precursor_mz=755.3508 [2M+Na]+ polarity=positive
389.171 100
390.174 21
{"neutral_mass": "366.1804", "formula": "C19H22N6O2", "fragments": "389.171 C19H22N6NaO2+", "instrument": "Bruker timsTOF Pro 2", "collision_energy": "60 eV", "ccs": "261.4"}
